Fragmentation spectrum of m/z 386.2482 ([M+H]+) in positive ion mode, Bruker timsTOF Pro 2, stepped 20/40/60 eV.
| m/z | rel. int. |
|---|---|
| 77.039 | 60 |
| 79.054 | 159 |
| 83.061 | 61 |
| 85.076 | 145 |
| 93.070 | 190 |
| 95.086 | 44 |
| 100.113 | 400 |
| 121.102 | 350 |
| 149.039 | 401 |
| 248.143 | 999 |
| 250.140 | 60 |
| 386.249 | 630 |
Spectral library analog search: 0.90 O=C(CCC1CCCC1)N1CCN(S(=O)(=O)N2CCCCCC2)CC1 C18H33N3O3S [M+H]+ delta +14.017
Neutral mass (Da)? 385.2399
Candidate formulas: C16H36FN3O4S (-0.3 ppm), C19H35N3O3S (+2.6 ppm), C22H31F4N (+4.3 ppm), C12H32FN9O2S (+6.6 ppm), C16H37Cl2N5O (+8.8 ppm); 39 CHNOPSFCl formulas within 10 ppm
Based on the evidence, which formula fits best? C19H35N3O3S
Structure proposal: C(=O)(CCC1CCCCC1)N1CCN(S(=O)(=O)N2CCCCCC2)CC1
